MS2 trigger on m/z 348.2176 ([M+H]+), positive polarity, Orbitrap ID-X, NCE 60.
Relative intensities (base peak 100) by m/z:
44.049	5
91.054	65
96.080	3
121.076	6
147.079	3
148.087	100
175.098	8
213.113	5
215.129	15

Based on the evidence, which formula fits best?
C21H25N5
Output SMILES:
Cc1cc(N2CC3CN(Cc4ccccc4)CC3C2)n2nc(C)cc2n1
